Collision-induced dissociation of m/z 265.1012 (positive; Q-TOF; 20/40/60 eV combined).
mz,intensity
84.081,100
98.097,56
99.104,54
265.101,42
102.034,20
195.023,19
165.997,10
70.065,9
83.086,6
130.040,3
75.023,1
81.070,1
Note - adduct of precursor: [M+H]+. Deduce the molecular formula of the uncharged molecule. C13H16N2O2S. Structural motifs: nitrile; sulfonamide; benzene ring; piperidine. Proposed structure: CC1CCCN(S(=O)(=O)c2cccc(C#N)c2)C1.
